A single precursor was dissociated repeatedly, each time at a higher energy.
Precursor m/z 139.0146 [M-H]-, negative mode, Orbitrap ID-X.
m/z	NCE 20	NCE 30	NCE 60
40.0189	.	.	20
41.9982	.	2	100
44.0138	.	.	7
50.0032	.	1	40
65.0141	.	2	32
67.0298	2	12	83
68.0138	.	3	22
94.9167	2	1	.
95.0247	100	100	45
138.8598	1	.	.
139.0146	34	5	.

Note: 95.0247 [C4H3N2O-] is the top peak at low CE, replaced by 41.9982 [CNO-] once the energy is high.
Q: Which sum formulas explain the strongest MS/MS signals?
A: 95.0247 C4H3N2O-; 67.0298 C3H3N2-; 65.0141 C3HN2-; 41.9982 CNO-
Q: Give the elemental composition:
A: C5H4N2O3
Q: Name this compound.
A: 5-hydroxypyrazine-2-carboxylic acid
Q: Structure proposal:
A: O=C(O)c1c[nH]c(=O)cn1
